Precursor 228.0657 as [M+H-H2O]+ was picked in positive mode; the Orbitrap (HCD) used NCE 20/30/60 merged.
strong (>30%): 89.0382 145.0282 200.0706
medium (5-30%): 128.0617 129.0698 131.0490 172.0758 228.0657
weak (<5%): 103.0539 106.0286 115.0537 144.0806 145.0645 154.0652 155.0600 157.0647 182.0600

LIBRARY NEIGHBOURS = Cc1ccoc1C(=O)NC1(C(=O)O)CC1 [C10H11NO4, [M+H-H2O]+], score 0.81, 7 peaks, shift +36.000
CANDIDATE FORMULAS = C13H11NO4 (+0.7 ppm), C6H17ClN3O3P (-2.5 ppm), C8H14F3NO2S (-3.0 ppm), C14H7N5 (-4.7 ppm); 10 CHNOPSFCl formulas within 5 ppm
FORMULA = C13H11NO4
SMILES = O=C(NC1(C(=O)O)CC1)c1cc2ccccc2o1
